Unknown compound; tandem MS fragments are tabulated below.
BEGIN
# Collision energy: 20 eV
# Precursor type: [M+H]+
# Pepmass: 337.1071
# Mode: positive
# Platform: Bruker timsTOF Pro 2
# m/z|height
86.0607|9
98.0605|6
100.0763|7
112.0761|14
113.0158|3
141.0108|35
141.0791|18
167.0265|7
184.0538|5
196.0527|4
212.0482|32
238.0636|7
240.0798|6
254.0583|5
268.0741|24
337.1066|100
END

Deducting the [M+H]+ adduct from the precursor gives 337.1071 - 1.0073 = 336.0998 Da.
Neutral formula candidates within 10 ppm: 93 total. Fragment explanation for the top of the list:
C10H14F2N6O5 +1.3 ppm, 100%
C13H16N6O3S -1.9 ppm, 100%
C15H17ClN4O3 +2.7 ppm, 100%
Coverage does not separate C15H17ClN4O3 from C10H14F2N6O5; the formula is C15H17ClN4O3 (+2.7 ppm, RDBE 9).
Breaking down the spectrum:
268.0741 C13H15ClNO3+, loss of C2H3N3
212.0482 C10H11ClNO2+, loss of C5H7N3O
141.0791 C5H9N4O+, loss of C10H9ClO2
141.0108 C7H6ClO+, loss of C8H12N4O2
112.0761 C6H10NO+, loss of C9H8ClN3O2
100.0763 C5H10NO+, loss of C10H8ClN3O2; methylene-morpholinium
86.0607 C4H8NO+, loss of C11H10ClN3O2
Our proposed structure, O=C(COc1ccc(Cl)cc1)N1CCOC(Cn2ccnn2)C1, matches the formula C15H17ClN4O3.
